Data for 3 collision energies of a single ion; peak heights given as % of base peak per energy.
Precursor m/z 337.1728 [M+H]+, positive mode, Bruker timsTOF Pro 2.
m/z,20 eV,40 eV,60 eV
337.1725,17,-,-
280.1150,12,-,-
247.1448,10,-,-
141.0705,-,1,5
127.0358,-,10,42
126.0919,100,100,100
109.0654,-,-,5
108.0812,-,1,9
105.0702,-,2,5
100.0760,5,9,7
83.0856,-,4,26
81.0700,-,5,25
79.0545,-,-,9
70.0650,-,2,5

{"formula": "C18H22F2N2O2", "name": "N-cyclopropyl-3-[2-(2,5-difluorophenyl)acetamido]cyclohexane-1-carboxamide", "smiles": "O=C(Cc1cc(F)ccc1F)NC1CCCC(C(=O)NC2CC2)C1"}
